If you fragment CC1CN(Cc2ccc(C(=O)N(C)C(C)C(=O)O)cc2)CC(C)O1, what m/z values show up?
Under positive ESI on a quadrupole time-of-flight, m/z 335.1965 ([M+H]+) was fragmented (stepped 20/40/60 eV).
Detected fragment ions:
89.038	49	C7H5+
90.046	222	C7H6+
91.054	341	C7H7+
102.055	222	C4H8NO2+
114.092	51	C6H12NO+
117.070	60	C9H9+
118.041	308	C8H6O+
119.073	77	C8H9N+
119.086	105
132.081	71	C9H10N+
133.089	274	C9H11N+
145.065	103	C10H9O+
147.105	350	C10H13N+
161.083	44
176.107	143	C11H14NO+
192.102	119	C11H14NO2+
220.098	695	C12H14NO3+
232.133	363	C14H18NO2+
250.145	40
335.197	999	C18H27N2O4+
Collision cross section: 191.0
